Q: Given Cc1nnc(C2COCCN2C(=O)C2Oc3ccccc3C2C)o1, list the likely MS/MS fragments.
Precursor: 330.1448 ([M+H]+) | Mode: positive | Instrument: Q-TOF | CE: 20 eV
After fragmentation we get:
| m/z | RA | ion |
| --- | --- | --- |
| 85.0401 | 217 | C3H5N2O+ |
| 86.0605 | 1000 | C4H8NO+ |
| 105.0705 | 40 | C8H9+ |
| 133.0653 | 387 | C9H9O+ |
| 137.0714 | 556 | C7H9N2O+ |
| 170.0932 | 428 | C7H12N3O2+ |
| 246.1128 | 218 | C14H16NO3+ |
| 330.1451 | 116 | C17H20N3O4+ |
